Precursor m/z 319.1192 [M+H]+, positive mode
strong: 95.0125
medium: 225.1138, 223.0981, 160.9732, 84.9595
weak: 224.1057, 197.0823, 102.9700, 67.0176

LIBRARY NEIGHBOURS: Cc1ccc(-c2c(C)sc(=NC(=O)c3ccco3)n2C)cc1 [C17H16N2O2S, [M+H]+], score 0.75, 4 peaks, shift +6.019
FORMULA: C18H14N4O2
FRAGMENTS: 225.1138 C13H13N4+; 223.0981 C13H11N4+; 95.0125 C5H3O2+
RDBE: 14
GROUPS: amide, nitrile, benzene ring, furan, imidazole
SMILES: N#Cc1cccc(-c2cn3c(n2)N(C(=O)c2ccoc2)CCC3)c1
NAME: 3-[8-(FURAN-3-CARBONYL)-5H,6H,7H,8H-IMIDAZO[1,2-A]PYRIMIDIN-2-YL]BENZONITRILE
INSTRUMENT: Orbitrap ID-X
COLLISION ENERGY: NCE 60%
